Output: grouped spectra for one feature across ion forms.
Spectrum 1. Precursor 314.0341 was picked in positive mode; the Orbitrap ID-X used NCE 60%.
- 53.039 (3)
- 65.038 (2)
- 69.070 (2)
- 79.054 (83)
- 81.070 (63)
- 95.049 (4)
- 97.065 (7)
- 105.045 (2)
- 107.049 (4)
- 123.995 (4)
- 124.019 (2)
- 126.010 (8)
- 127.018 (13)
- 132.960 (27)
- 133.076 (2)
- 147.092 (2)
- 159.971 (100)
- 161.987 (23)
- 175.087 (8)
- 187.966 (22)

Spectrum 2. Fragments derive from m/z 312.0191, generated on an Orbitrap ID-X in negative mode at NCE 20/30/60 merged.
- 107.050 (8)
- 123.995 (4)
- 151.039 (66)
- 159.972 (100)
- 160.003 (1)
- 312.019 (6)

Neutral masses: 313.0268 from 314.0341 as [M+H]+; 313.0264 from 312.0191 as [M-H]-.
Suggest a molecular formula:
C14H13Cl2NO3
Key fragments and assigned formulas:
from the [M+H]+ precursor, 187.966 C7H4Cl2NO+; 161.987 C6H6Cl2N+; 159.971 C6H4Cl2N+; 81.070 C6H9+; 79.054 C6H7+
What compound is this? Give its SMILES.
O=C(O)C1CC=CCC1C(=O)Nc1cc(Cl)ccc1Cl
